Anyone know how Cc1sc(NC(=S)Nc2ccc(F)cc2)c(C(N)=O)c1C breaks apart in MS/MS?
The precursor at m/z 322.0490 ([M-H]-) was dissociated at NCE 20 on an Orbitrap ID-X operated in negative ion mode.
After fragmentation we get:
126.038 = 18 = C6H8NS-, 135.056 = 36, 169.044 = 100 = C7H9N2OS-, 288.061 = 54, 322.049 = 5 = C14H13FN3OS2-
